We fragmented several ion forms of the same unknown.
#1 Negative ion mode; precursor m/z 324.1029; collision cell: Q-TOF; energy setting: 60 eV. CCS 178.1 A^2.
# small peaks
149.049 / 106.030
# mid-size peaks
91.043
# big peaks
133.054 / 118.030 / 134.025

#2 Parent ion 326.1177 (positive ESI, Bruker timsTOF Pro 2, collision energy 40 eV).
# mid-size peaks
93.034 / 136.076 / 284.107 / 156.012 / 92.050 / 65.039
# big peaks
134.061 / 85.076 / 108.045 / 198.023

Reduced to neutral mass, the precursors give 325.1102 from 324.1029 as [M-H]-, 325.1104 from 326.1177 as [M+H]+.
{"formula": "C14H19N3O4S", "fragments": "from the [M+H]+ precursor, 198.023 C8H8NO3S+; 134.061 C8H8NO+; 108.045 C6H6NO+; 93.034 C6H5O+; 85.076 C4H9N2+", "smiles": "CC(=O)Nc1ccc(S(=O)(=O)N2CCN(C(C)=O)CC2)cc1"}
